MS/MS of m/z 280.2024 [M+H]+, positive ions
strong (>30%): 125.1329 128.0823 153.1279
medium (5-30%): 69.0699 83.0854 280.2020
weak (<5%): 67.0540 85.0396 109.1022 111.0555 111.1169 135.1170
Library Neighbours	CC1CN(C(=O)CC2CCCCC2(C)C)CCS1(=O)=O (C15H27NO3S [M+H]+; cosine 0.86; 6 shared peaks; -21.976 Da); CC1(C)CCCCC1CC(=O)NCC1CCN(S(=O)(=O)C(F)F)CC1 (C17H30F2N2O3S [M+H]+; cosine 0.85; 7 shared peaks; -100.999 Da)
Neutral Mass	279.1947
Formula	C15H25N3O2
Smiles	C1(CC(=O)NC(C)c2nc(C)no2)CCC(C)(C)CC1
Instrument	Bruker timsTOF Pro 2
Collision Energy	20 eV
Ccs	173.4
